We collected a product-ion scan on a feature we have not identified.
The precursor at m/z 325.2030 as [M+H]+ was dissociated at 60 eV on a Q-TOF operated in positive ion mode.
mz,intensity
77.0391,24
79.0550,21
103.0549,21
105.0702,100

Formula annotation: C19H24N4O
Give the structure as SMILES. Cc1cnc(C(=O)N2CCCN(Cc3ccccc3C)CC2)cn1
